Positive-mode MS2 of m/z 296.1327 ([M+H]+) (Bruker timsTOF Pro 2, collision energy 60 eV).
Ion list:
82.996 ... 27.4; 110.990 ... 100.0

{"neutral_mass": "295.1242", "formula": "C15H21NO3S", "smiles": "CCOC(=O)C1(C(C)C)CCN(C(=O)c2ccsc2)C1"}
